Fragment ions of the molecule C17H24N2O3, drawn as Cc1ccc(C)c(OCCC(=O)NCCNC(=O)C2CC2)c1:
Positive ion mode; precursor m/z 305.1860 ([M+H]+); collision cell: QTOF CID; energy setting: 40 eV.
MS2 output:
s [30-100%]	98.061 112.076 135.081
m [5-30%]	69.034 97.077 105.070 220.134
w [0-5%]	79.054 107.086 111.092 123.081 176.107 177.092 219.149
CCS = 181.7
